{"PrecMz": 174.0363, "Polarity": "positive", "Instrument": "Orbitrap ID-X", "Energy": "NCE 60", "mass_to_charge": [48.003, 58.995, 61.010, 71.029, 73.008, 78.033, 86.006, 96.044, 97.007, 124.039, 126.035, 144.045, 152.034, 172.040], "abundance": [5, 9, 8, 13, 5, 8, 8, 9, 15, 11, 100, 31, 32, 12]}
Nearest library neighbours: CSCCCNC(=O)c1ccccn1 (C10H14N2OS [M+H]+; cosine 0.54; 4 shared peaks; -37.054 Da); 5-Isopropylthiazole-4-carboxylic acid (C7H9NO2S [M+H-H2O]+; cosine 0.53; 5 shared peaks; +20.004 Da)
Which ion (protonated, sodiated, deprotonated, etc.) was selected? [M+H]+
What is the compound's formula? C7H5F2NO2
Major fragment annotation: 126.035 C6H5FNO+; 124.039 C6H6NO2+; 96.044 C5H6NO+
Neutral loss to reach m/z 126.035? CHFO
